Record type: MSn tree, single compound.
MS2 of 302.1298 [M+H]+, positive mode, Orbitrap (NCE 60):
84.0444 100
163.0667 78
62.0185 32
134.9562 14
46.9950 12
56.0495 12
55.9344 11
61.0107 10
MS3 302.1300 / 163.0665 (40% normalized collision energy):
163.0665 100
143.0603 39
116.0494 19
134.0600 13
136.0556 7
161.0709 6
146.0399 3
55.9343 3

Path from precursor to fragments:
C16H17FN3O2+, minus C7H9NO2 gives C9H8FN2+
Q: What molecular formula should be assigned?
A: C16H16FN3O2
Q: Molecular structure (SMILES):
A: CC(C(=O)Nc1cnc2c(F)cccc2c1)C1CCC(=O)N1
